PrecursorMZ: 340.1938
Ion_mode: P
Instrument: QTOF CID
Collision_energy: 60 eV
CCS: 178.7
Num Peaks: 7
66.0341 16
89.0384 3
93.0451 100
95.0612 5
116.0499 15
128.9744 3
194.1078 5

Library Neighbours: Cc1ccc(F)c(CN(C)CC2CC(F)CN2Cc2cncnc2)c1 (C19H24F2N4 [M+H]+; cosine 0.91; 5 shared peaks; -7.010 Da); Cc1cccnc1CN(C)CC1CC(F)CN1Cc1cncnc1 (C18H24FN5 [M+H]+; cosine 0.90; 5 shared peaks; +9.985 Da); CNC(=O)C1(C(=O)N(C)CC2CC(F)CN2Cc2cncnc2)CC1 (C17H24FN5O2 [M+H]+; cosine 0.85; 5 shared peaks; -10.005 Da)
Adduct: [M+H]+
Formula: C19H22FN5
Precursor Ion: C19H23FN5+
Rdbe: 11
Smiles: CN(Cc1cccc(C#N)c1)CC1CC(F)CN1Cc1cncnc1
